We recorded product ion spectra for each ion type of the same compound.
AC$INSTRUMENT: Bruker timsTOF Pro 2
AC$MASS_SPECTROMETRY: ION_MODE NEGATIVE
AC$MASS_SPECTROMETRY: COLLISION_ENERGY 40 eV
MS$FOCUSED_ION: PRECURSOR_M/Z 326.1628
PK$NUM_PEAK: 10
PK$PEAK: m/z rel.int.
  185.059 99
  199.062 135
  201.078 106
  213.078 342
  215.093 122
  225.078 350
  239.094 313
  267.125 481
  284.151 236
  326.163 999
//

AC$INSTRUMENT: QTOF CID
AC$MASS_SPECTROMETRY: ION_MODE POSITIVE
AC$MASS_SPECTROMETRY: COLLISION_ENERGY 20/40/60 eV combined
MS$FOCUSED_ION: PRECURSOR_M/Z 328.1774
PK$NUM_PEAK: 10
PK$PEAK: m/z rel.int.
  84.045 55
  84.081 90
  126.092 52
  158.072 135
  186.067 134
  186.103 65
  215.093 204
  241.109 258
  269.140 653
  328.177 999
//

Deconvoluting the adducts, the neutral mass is 327.1701 from 326.1628 as [M-H]-, 327.1701 from 328.1774 as [M+H]+.
1. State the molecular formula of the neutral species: C17H21N5O2
2. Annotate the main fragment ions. from the [M+H]+ precursor, 269.140 C15H17N4O+; 241.109 C13H13N4O+; 215.093 C11H11N4O+; 186.067 C10H8N3O+; 158.072 C9H8N3+
3. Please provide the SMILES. CC(=O)NC1CCCN(c2ccc(-c3nc(C)cc(=O)[nH]3)cn2)C1
